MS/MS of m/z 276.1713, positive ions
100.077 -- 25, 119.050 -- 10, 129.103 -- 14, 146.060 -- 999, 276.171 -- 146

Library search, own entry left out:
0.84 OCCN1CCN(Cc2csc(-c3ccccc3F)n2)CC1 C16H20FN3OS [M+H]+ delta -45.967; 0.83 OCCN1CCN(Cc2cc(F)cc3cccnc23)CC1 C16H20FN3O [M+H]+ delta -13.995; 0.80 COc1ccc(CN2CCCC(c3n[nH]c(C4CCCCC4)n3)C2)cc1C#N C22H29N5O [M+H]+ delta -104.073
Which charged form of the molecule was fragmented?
[M+H]+
What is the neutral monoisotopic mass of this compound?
275.1634
State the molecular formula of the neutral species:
C15H21N3O2
What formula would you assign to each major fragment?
146.060 C9H8NO+
Structure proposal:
C1COC(CNCc2ccc(OC)c(C#N)c2)CN1C
So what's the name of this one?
2-methoxy-5-({[(4-methylmorpholin-2-yl)methyl]amino}methyl)benzonitrile
Instrument:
Bruker timsTOF Pro 2
Collision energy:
20 eV
CCS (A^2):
166.0
